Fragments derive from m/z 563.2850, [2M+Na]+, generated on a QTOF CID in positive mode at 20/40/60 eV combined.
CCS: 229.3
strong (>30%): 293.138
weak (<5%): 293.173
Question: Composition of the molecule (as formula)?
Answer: C15H18N4O
